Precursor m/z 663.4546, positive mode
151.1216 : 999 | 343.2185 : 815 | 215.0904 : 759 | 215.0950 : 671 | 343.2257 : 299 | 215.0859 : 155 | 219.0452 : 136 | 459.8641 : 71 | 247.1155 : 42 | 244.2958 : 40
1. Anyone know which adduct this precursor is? [2M+Na]+
2. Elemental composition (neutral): C16H28N6O
3. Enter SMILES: O=C(NCCN1CCCCC1)Nc1ncn(C2CCCCC2)n1
4. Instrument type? Bruker timsTOF Pro 2
5. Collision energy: 60 eV
6. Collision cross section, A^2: 268.2
